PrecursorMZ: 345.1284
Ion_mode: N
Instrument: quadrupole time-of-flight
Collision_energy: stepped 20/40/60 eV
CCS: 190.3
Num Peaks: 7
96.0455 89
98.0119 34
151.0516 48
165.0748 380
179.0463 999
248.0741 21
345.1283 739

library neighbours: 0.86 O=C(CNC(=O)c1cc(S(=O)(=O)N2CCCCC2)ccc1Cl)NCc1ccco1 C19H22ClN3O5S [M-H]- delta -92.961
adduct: [M-H]-
formula: C18H22N2O3S
precursor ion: C18H21N2O3S-
fragments: 179.0463 C8H7N2O3-; 165.0748 C10H13S-; 96.0455 C5H6NO-
smiles: O=C(CNC(=O)c1cc2c(s1)CCCCCC2)NCc1ccco1
